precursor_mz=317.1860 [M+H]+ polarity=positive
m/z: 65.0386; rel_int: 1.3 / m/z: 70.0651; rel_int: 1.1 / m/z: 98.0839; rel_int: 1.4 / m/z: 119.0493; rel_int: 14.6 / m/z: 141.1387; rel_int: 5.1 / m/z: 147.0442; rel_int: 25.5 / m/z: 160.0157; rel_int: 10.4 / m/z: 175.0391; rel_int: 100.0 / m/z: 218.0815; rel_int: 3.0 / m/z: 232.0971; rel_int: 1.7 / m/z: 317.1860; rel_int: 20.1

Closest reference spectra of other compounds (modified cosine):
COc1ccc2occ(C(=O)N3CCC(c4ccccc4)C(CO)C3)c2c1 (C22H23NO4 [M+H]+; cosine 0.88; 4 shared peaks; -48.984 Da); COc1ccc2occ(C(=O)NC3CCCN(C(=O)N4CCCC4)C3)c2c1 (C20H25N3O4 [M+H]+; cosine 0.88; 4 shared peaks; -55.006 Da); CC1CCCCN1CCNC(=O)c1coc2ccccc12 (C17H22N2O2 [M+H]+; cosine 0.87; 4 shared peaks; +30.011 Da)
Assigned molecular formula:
C18H24N2O3
Unsaturation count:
8
Structure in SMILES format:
COc1ccc2occ(C(=O)N3CCN(C)CC3C(C)C)c2c1
Instrument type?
Orbitrap ID-X
Collision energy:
merged NCE 20/30/60
